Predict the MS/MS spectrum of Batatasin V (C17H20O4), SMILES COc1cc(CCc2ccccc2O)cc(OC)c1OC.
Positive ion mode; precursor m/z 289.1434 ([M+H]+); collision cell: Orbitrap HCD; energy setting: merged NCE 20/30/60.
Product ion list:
- high, > 30 %: 103.0544	121.0645	195.1014
- mid, 5–30 %: 91.0544	93.0699	95.0493	107.0494	165.0553	167.0705	180.0782	289.1442
